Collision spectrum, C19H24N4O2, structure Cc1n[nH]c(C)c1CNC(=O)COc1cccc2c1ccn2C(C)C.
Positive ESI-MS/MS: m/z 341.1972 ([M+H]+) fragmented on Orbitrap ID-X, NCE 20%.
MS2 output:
mass:
97.0762 109.0763 233.1299 245.1300
INTENSITY:
22 100 8 23
